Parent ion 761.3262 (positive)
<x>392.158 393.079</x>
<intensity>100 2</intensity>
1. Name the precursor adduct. [2M+Na]+
2. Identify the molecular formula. C20H23N3O4
3. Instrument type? Bruker timsTOF Pro 2
4. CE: stepped 20/40/60 eV
5. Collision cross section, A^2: 276.3
